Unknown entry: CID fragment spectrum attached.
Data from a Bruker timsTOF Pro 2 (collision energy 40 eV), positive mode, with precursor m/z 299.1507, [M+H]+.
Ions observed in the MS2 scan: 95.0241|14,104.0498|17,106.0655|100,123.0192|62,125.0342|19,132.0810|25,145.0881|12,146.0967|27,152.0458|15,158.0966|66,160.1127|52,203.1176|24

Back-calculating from [M+H]+, 299.1507 - 1.0073 yields a neutral mass of 298.1434 Da.
Mass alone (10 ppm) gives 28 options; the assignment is C16H18N4O2, error +1.5 ppm, RDBE 10.
Proposed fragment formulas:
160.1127 C11H14N+, loss of C5H5N3O2
158.0966 C11H12N+, loss of C5H7N3O2
146.0967 C10H12N+, loss of C6H7N3O2
123.0192 C5H3N2O2+, loss of C11H16N2
106.0655 C7H8N+, loss of C9H11N3O2
Which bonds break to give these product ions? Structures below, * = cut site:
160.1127 *CC1CCN(c2ccccc2)C1
158.0966 *CC1CCN(c2ccccc2)C1
146.0967 *C1CCN(c2ccccc2)C1
123.0192 *C(=O)c1ccc(=O)[nH]n1
This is 6-oxo-N-[(1-phenylpyrrolidin-3-yl)methyl]-1,6-dihydropyridazine-3-carboxamide (C16H18N4O2): O=C(NCC1CCN(c2ccccc2)C1)c1ccc(=O)[nH]n1
